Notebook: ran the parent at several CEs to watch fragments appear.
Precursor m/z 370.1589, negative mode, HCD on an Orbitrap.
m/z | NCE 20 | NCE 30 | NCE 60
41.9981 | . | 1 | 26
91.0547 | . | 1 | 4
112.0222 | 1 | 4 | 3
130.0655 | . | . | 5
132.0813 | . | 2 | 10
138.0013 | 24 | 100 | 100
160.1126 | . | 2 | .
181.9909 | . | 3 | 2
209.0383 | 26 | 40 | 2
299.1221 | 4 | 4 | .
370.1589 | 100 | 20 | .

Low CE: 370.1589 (C20H24N3O2S-) most intense. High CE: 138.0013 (C6H4NOS-) most intense.
Which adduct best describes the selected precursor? [M-H]-. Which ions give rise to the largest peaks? 209.0383 C9H9N2O2S-, 138.0013 C6H4NOS-, 132.0813 C9H10N-, 41.9981 CNO-. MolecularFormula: C20H25N3O2S. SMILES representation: CCNC(=O)c1cc(NC(=O)N2CCCC2c2cccc(C)c2)c(C)s1.
